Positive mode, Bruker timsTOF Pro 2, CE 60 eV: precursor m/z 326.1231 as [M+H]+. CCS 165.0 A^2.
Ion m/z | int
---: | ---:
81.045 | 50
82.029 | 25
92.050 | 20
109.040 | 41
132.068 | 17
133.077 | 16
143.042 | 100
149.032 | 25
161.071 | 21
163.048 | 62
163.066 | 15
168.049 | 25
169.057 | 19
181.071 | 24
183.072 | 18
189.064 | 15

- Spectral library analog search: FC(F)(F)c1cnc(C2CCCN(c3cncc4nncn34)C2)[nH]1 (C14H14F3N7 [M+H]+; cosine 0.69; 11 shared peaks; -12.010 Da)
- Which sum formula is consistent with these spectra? C14H14F3N5O
- Annotate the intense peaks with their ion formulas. 163.048 C6H6F3N2+, 161.071 C9H9N2O+, 149.032 C5H4F3N2+, 143.042 C6H5F2N2+, 109.040 C5H5N2O+, 92.050 C6H6N+, 82.029 C4H4NO+, 81.045 C4H5N2+
- Write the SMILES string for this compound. O=C(c1ccnnc1)N1CCCC(c2ncc(C(F)(F)F)[nH]2)C1
